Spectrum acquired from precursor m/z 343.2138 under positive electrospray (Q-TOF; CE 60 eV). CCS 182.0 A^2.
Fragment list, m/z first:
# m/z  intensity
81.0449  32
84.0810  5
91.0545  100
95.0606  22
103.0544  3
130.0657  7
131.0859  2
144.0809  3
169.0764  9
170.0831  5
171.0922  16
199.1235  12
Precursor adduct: [M+H]+. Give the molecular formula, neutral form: C19H26N4O2. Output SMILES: O=C(NCc1nccn1CCCc1ccccc1)N1CCCC(O)C1.
